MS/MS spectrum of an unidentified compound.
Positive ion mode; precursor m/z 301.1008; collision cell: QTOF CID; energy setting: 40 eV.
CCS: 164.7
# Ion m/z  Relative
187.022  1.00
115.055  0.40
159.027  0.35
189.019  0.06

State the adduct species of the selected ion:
[M+H]+
Write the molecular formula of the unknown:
C16H16N2O2S
Assigned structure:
C1CN(C(=O)c2sccc2-c2ccccc2)CC1C(N)=O
